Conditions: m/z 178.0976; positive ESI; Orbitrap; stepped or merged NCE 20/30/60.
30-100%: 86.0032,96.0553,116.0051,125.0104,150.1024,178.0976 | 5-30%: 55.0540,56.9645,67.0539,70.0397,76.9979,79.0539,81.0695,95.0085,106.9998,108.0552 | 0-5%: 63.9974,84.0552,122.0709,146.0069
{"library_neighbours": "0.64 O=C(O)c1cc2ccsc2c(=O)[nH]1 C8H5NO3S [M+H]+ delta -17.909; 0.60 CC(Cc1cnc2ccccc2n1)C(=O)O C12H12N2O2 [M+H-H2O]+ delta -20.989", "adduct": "[M+H-H2O]+", "neutral_mass": "195.1008", "formula": "C9H13N3O2", "smiles": "O=C(O)C1CCC(c2ncn[nH]2)CC1"}
